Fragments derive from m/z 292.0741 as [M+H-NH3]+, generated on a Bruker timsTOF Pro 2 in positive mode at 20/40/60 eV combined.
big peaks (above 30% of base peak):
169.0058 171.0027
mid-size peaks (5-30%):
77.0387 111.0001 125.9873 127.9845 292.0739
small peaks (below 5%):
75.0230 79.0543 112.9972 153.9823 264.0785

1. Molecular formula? C15H17ClN2O3
2. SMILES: COc1cc(Cl)ccc1C(=O)N1C2CCC1(C(N)=O)CC2
